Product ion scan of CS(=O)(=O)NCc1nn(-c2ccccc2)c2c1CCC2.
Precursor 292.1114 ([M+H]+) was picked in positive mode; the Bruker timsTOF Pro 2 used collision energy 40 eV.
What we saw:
strong [>30%] | 197.108
medium [5-30%] | 156.081, 170.097, 117.058, 130.066, 104.050, 169.079, 77.039, 155.066
weak [<5%] | 182.084, 67.054, 129.070, 168.078, 196.100, 142.066, 195.092, 128.050, 94.065, 143.075
